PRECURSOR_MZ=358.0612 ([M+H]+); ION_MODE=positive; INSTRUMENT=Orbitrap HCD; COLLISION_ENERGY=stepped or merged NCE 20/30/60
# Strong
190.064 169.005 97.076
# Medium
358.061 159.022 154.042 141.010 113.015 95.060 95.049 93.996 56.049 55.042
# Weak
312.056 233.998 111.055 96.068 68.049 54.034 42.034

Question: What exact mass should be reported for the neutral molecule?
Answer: 357.0550
Question: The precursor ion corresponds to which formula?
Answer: C14H17ClN3O4S+
Question: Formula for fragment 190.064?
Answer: C6H12N3O2S+
Question: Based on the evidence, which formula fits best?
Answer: C14H16ClN3O4S
Question: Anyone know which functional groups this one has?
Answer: carboxylic acid; sulfonamide; benzene ring; pyrazole; aryl chloride
Question: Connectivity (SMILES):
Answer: Cc1cnn(C)c1S(=O)(=O)N(C)C(C(=O)O)c1ccccc1Cl
